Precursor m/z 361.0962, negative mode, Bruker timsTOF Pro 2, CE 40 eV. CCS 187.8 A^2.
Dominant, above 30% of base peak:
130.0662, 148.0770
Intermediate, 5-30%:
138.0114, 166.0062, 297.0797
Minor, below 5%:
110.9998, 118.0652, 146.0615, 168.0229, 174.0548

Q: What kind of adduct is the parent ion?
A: [M+HCOO]-
Q: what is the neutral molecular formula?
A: C17H17ClN2O2
Q: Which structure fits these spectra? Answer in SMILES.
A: O=C(NCc1cccc(Cl)c1)NC1c2ccccc2CC1O
